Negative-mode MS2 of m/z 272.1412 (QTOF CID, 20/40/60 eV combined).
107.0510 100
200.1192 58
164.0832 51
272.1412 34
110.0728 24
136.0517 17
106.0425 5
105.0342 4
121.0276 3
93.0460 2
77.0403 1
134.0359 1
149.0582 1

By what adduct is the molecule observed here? [M-H]-. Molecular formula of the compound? C15H19N3O2. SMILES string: CCc1c[nH]nc1NC(=O)C(C)Oc1ccc(C)cc1.
